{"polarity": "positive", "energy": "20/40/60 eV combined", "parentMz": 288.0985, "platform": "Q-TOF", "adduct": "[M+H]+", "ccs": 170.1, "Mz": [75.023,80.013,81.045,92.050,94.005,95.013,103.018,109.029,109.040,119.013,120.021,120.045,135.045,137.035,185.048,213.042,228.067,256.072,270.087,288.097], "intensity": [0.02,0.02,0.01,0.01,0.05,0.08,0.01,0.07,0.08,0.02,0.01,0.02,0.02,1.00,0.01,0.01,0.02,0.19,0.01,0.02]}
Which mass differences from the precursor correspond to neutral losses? CH4O (methanol) to 256.072. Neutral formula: C14H13N3O4. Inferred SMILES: COC(=O)c1cccc(NC(=O)c2ccc(=O)n(C)n2)c1.
